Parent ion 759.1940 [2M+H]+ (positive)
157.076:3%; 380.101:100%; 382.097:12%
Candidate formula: C19H17N5S2. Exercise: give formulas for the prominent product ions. 380.101 C19H18N5S2+. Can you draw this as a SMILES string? c1csc(-c2nnc(SCc3ccc(-n4cccn4)cc3)n2C2CC2)c1. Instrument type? Bruker timsTOF Pro 2. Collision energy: 20 eV. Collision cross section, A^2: 255.1.
